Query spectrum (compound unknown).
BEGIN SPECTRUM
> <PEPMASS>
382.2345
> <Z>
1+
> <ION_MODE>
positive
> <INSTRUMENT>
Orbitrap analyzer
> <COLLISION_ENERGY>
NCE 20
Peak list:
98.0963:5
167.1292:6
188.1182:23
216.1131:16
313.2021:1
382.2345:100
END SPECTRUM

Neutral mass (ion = [M+H]+): 382.2345 - 1.0073 = 381.2272 Da.
Within 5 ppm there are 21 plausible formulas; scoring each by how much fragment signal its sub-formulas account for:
C20H35N3S2 0.0 ppm, 58%
C20H27N7O -1.3 ppm, 100%
C15H27F4N7 +2.1 ppm, 54%
C19H31N3O5 +2.2 ppm, 58%
C17H28FN7O2 -4.3 ppm, 100%
Equal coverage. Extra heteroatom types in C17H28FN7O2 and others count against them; C20H27N7O stands (-1.3 ppm, RDBE 11).
Top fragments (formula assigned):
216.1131 C12H14N3O+, loss of C8H14N4
188.1182 C11H14N3+, loss of C9H14N4O
167.1292 C8H15N4+, loss of C12H13N3O
98.0963 C6H12N+, loss of C14H16N6O
Formula C20H27N7O - structure Cc1nc2c(c(C)nn2C)c(C)c1CC(=O)N1CCCC(Cn2ccnn2)C1.
Stereochemistry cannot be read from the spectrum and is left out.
